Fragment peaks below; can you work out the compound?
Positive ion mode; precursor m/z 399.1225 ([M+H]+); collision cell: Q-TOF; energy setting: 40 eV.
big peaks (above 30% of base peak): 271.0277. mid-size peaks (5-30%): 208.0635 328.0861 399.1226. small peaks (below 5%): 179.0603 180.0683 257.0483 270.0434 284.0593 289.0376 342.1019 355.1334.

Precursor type [M+H]+; M(neutral) = 399.1225 - 1.0073 = 398.1152 Da.
My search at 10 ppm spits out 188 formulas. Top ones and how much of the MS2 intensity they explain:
C12H19N10O2PS +0.4 ppm, 100%
C15H16F2N6O5 +0.5 ppm, 100%
C20H19ClN4O3 +1.6 ppm, 100%
C19H19N4O4P +2.1 ppm, 100%
C18H18N6O3S -2.2 ppm, 100%
NOTE: C20H19ClN4O3 and C15H16F2N6O5 tie on coverage -> reporting C20H19ClN4O3 (+1.6 ppm, RDBE 13)
Product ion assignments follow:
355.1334 C19H20ClN4O+, loss of CO2
342.1019 C18H17ClN3O2+, loss of C2H3NO
328.0861 C17H15ClN3O2+, loss of C3H5NO
284.0593 C15H11ClN3O+, loss of C5H9NO2
271.0277 C14H8ClN2O2+, loss of C6H12N2O
Give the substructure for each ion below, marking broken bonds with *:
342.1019 *CCCN(C*)C(=O)c1cc(-c2ccco2)n(-c2cccc(Cl)c2)n1
271.0277 *C(=O)c1cc(-c2ccco2)n(-c2cccc(Cl)c2)n1
The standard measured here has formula C20H19ClN4O3 and structure CN1CCCN(C(=O)c2cc(-c3ccco3)n(-c3cccc(Cl)c3)n2)CC1=O.
Heads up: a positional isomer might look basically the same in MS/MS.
